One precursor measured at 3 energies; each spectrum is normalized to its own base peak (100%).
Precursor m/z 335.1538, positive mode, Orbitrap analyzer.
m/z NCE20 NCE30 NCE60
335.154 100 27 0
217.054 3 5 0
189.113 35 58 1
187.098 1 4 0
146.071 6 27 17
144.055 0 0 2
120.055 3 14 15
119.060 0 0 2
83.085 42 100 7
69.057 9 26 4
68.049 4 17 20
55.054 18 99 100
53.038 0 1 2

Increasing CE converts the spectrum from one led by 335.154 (C16H23N4O2S+) to one led by 55.054 (C4H7+).
ADDUCT: [M+H]+
FORMULA: C16H22N4O2S
SMILES: C1CN(c2cc(C#N)ccn2)CCN1S(=O)(=O)CC1CCCC1
